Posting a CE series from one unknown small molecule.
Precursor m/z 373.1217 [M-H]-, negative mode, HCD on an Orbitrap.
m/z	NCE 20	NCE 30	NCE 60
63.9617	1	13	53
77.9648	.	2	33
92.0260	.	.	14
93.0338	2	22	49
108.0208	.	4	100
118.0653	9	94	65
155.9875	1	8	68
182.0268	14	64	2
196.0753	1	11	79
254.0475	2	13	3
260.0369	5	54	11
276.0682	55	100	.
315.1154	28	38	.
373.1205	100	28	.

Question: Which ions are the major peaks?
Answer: 315.1154 C17H19N2O2S-; 182.0268 C8H8NO2S-; 155.9875 C6H4O3S-; 118.0653 C8H8N-; 93.0338 C6H5O-; 92.0260 C6H4O-; 77.9648 NO2S-; 63.9617 O2S-
Question: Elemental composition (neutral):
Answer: C19H22N2O4S
Question: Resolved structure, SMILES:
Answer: CC(NS(=O)(=O)c1ccc(OCC(=O)NC2CC2)cc1)c1ccccc1
